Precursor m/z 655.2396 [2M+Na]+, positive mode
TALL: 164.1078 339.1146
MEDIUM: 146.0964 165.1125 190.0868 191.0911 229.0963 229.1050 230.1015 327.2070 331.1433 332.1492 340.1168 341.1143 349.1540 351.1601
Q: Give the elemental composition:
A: C17H20N2O2S
Q: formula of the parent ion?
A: C34H40N4NaO4S2+
Q: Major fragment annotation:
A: 146.0964 C10H12N+
Q: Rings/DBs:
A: 9
Q: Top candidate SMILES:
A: COCc1ncsc1C(=O)NC1CC(C)(C)c2ccccc21
Q: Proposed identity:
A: N-(3,3-dimethyl-2,3-dihydro-1H-inden-1-yl)-4-(methoxymethyl)-1,3-thiazole-5-carboxamide
Q: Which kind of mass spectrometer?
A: Bruker timsTOF Pro 2
Q: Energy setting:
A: 60 eV
Q: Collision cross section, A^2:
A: 250.4
